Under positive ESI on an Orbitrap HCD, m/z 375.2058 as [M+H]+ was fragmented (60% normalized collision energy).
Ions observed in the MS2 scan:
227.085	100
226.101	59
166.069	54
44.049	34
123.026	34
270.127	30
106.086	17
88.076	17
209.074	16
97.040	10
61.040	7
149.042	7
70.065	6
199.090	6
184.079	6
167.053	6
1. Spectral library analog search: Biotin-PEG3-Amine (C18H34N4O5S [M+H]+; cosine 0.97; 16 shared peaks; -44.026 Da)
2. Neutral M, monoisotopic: 374.1988
3. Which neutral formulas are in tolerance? C19H27ClN6 (-0.1 ppm), C16H30N4O4S (-0.7 ppm), C13H28F2N4O6 (+2.2 ppm), C18H31ClN2O4 (+3.4 ppm), C17H26N8S (-4.2 ppm); 29 CHNOPSFCl formulas within 5 ppm
4. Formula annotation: C16H30N4O4S
5. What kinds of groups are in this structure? amide, primary amine, urea, thioether
6. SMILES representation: NCCOCCOCCNC(=O)CCCCC1SCC2NC(=O)NC21
